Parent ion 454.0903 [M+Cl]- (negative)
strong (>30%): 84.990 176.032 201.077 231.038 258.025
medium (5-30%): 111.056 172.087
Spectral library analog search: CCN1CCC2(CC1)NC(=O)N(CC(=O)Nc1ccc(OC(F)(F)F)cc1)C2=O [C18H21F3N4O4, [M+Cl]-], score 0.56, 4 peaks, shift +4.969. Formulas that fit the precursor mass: C18H24Cl2F5N (+0.7 ppm), C19H16F3N5O3 (+0.9 ppm), C16H32Cl2NO3PS (-2.0 ppm), C22H15F2N5O2 (+3.6 ppm), C16H22F5NO4S (+4.6 ppm); 96 CHNOPSFCl formulas within 5 ppm. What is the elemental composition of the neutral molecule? C19H16F3N5O3. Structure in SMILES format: c1(=O)n(CC(=O)Nc2ccc(OC(F)(F)F)cc2)nc(-c2cccnc2)n1C1CC1. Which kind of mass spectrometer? Orbitrap ID-X. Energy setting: 60% (normalized).
